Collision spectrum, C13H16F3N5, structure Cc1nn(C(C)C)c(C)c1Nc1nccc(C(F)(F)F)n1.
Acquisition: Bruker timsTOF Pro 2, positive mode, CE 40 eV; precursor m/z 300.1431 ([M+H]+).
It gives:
tall: [95.0606	258.0968	241.0703	164.0439]
medium: [217.0703	214.0597	190.0593	144.0375	201.0510	176.0439	200.0436	221.0635	197.0643	147.0167	243.0735	188.0438]
short: [68.0497]
